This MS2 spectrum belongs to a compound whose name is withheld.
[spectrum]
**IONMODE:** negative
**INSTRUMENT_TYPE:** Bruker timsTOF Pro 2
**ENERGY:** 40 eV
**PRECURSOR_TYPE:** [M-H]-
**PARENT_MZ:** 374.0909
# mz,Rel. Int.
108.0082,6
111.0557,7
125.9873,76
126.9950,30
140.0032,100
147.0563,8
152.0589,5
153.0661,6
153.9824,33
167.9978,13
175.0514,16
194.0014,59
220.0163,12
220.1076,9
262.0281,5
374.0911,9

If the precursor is [M-H]-, then M = 374.0909 + 1.0073 = 375.0982 Da.
Elemental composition C18H18ClN3O4 (-1.1 ppm, RDBE 11), picked from 127 formulas within 10 ppm.
Assigned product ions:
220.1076 C11H14N3O2-, loss of C7H3ClO2
220.0163 C11H7ClNO2-, loss of C7H10N2O2
194.0014 C9H5ClNO2-, loss of C9H12N2O2
175.0514 C9H7N2O2-, loss of C9H10ClNO2
153.0661 C7H9N2O2-, loss of C11H8ClNO2
147.0563 C8H7N2O-, loss of C10H10ClNO3
126.9950 C6H4ClO-, loss of C12H13N3O3
111.0557 C5H7N2O-, loss of C13H10ClNO3
108.0082 C5H2NO2-, loss of C13H15ClN2O2
What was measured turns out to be CN(C)C(=O)c1ncoc1C1C2CC1N(C(=O)c1ccc(O)c(Cl)c1)C2, i.e. C18H18ClN3O4.
